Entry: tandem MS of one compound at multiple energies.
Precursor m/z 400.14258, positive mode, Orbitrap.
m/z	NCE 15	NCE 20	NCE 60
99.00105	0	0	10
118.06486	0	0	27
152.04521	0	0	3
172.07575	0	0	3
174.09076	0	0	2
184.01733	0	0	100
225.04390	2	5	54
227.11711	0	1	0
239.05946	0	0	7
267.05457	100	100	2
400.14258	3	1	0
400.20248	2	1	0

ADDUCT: [M+H]+
FRAGMENTS: 267.05457 C10H11N4O3S+, 225.04390 C8H9N4O2S+, 118.06486 C8H8N+
FORMULA: C19H21N5O3S
SMILES: Cn1c(=O)c2nc(SCC(=O)N3CCCc4ccccc43)n(C)c2n(C)c1=O
